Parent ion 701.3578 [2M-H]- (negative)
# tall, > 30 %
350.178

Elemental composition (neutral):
C22H25NO3
Double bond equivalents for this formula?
11
Instrument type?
Bruker timsTOF Pro 2
CE:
20 eV
Collision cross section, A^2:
278.2
